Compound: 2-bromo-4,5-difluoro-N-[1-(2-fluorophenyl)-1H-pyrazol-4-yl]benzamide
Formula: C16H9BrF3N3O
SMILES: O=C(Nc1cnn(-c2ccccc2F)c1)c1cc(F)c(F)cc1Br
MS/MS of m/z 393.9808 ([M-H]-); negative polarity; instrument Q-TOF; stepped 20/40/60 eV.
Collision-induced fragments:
peaks = [
    (78.9192, 834, "Br-"),
    (175.0313, 188),
    (190.9315, 169, "C6H2BrF2-"),
    (202.0431, 171, "C10H5FN3O-"),
    (393.9813, 999, "C16H8BrF3N3O-")
]
Collision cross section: 178.5
